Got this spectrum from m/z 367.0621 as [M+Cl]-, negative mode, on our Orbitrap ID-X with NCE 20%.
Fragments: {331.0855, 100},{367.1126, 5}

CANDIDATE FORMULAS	C17H17ClN2O3 (-0.2 ppm), C8H19ClFN6O3P (-0.5 ppm), C10H23Cl2N4O2P (-2.6 ppm), C11H21FO8S (-4.3 ppm); 36 CHNOPSFCl formulas within 5 ppm
FORMULA	C17H17ClN2O3
FRAGMENTS	331.0855 C17H16ClN2O3-
GROUPS	amide; benzene ring; pyridine; aryl chloride
SMILES	Cc1ccc(Cl)cc1NC(=O)c1ccnc(OC2CCOC2)c1
